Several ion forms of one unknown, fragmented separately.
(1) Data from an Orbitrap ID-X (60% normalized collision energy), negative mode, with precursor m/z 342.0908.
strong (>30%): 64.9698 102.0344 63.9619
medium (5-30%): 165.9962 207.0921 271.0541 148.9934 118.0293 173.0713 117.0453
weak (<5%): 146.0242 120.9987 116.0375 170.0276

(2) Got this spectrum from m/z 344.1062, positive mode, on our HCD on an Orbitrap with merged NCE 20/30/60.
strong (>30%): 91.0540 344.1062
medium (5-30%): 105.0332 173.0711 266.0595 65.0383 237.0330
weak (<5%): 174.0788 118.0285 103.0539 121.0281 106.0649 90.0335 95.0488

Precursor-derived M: 343.0981 from 342.0908 as [M-H]-, 343.0989 from 344.1062 as [M+H]+.
Give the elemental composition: C17H17N3O3S. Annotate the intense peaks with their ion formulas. from the [M+H]+ precursor, 266.0595 C11H12N3O3S+, 237.0330 C10H9N2O3S+, 174.0788 C10H10N2O+, 173.0711 C10H9N2O+, 91.0540 C7H7+. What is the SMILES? CCc1nnc(-c2cccc(S(=O)(=O)NCc3ccccc3)c2)o1.
